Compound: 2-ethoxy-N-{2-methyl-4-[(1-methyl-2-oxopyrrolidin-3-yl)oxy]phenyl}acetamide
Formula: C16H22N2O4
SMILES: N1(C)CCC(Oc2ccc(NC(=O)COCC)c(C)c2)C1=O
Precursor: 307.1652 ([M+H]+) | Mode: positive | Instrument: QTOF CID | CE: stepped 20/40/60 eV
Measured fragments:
> 30 %: 98.0602 [C5H8NO+] / 99.0676 [C5H9NO+] / 122.0605 [C7H8NO+] / 233.1291 [C13H17N2O2+] / 307.1658 [C16H23N2O4+] | 5–30 %: 134.0603 [C8H8NO+] / 135.0679 [C8H9NO+] / 136.0758 [C8H10NO+] / 150.0556 [C8H8NO2+] / 165.0789 [C9H11NO2+] / 176.0711 [C10H10NO2+] / 209.1053 / 221.1284 [C12H17N2O2+] / 249.1601 [C14H21N2O2+] | ≤ 5 %: 279.1355 [C14H19N2O4+] / 289.1548 [C16H21N2O3+]
CCS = 175.5
